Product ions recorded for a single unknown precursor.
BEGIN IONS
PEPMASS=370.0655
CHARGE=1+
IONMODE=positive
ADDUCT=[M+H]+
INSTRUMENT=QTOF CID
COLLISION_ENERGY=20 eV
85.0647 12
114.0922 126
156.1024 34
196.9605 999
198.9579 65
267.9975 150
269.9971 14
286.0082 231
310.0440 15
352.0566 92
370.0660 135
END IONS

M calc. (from [M+H]+): 370.0655 - 1.0073 = 369.0582 Da
Elemental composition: C16H20BrNO4, +1.8 ppm, RDBE 7.
Going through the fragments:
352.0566 C16H19BrNO3+, loss of water (H2O)
286.0082 C11H13BrNO3+, loss of C5H8O
267.9975 C11H11BrNO2+, loss of C5H10O2
196.9605 C8H6BrO+, loss of C8H15NO3
114.0922 C6H12NO+, loss of C10H9BrO3
Our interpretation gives 3-[1-(3-bromo-4-methylphenyl)-N-(oxan-4-yl)formamido]propanoic acid (C16H20BrNO4): O=C(O)CCN(C(=O)c1ccc(C)c(Br)c1)C1CCOCC1
